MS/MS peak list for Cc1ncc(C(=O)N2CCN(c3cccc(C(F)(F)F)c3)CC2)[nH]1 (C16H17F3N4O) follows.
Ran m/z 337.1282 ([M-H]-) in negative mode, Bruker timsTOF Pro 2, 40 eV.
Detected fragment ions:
m/z,int (%)
81.047,43.3
150.068,15.8
160.038,100.0
161.021,3.1
165.046,3.3
176.085,3.1
185.051,6.2
186.054,3.3
229.097,19.6
268.070,11.6
Collision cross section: 183.5
